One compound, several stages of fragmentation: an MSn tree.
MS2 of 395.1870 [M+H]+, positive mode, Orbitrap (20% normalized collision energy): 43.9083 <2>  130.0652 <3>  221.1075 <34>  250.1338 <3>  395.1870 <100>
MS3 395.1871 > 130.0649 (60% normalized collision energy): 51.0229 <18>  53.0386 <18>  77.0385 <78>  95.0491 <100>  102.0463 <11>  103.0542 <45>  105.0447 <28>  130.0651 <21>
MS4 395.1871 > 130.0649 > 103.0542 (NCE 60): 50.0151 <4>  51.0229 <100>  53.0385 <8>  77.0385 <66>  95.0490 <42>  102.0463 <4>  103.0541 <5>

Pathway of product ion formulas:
C25H23N4O+ -(C16H15N3O)-> C9H8N+ -(CHN)-> C8H7+
- Which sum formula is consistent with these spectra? C25H22N4O
- Assigned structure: n1c(C(Cc2ccccc2)NC(=O)Cn2ccc3ccccc32)[nH]c2ccccc12
